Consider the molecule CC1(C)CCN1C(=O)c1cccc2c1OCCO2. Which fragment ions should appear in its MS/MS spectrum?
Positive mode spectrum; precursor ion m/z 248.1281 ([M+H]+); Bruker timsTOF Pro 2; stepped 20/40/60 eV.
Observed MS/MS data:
77.0385 5 C6H5+
79.0543 3 C6H7+
107.0130 19 C6H3O2+
107.0495 4 C7H7O+
135.0442 3 C8H7O2+
137.0599 2 C8H9O2+
163.0395 100 C9H7O3+
180.0656 5 C9H10NO3+
192.0660 7 C10H10NO3+
248.1286 14 C14H18NO3+
Collision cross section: 155.2
